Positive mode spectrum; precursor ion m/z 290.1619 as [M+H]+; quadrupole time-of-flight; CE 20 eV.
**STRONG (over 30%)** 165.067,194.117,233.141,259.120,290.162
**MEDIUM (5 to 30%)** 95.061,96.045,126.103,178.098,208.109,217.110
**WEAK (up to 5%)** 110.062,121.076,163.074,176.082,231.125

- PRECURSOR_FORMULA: C14H20N5O2+
- Peak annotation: 259.120 C13H15N4O2+, 233.141 C12H17N4O+, 208.109 C10H14N3O2+, 165.067 C8H9N2O2+, 95.061 C5H7N2+
- What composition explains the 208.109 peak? C10H14N3O2+
- What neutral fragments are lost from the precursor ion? CH5N (methylamine) to 259.120
- Provide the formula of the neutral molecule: C14H19N5O2
- RDB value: 8
- Groups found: lactam; secondary amine; pyrazole
- Any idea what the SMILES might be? C1(NCc2cc(C)no2)CC(=O)N(C)C1c1ccnn1C
